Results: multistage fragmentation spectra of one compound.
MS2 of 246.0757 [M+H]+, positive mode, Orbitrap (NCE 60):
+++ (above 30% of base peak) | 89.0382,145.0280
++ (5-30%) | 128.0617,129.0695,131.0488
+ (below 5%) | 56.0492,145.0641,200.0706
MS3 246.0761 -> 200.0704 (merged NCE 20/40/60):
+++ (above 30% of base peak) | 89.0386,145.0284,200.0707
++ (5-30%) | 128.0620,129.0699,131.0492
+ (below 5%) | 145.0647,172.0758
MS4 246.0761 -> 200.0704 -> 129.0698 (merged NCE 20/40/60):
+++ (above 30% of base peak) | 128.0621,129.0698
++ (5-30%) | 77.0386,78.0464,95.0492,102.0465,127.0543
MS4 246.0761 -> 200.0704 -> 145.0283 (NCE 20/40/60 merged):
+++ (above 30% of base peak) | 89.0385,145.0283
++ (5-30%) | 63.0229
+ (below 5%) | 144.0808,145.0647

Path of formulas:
C13H12NO4+ -(CH2O2)-> C12H10NO2+ -(C3H5N)-> C9H5O2+
Question: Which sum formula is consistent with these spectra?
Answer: C13H11NO4
Question: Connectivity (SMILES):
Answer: O=C(NC1(C(=O)O)CC1)c1cc2ccccc2o1
